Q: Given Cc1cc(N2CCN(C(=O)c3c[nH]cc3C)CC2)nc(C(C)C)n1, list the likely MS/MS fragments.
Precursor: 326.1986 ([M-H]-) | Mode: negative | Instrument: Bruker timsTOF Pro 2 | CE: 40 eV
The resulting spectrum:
mz,intensity,formula
150.104,100,C8H12N3-
162.103,5,C9H12N3-
164.119,15,C9H14N3-
219.161,58,C12H19N4-
326.199,32,C18H24N5O-
